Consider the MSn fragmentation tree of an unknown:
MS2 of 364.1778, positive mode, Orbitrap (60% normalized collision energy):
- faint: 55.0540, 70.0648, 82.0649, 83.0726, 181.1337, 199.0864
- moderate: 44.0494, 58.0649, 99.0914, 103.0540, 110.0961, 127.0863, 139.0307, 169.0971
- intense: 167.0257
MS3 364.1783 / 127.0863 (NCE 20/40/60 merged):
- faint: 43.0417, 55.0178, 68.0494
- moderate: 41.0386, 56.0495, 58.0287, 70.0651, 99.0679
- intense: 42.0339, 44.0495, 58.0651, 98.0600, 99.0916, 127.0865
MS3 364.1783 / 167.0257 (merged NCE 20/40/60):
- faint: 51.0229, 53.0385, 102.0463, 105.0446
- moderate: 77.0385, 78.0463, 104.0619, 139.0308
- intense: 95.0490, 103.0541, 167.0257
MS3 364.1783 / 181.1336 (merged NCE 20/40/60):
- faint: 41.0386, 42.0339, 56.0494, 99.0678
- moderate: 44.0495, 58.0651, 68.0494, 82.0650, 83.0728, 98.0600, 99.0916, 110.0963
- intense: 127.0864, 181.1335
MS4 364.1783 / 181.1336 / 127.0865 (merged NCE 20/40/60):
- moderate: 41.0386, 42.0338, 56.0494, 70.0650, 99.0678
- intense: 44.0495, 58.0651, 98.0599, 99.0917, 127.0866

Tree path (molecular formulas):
C19H27ClN3O2+, minus C13H16ClNO gives C6H11N2O+
C19H27ClN3O2+, minus C10H19N3O gives C9H8ClO+
C19H27ClN3O2+, minus C9H10ClNO gives C10H17N2O+, minus C4H6 gives C6H11N2O+
Determine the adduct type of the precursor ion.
[M+H]+
State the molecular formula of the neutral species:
C19H26ClN3O2
SMILES:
Cc1cc(Cl)c(C(=O)NC2CCN(C3CCN(C)C3=O)CC2)cc1C
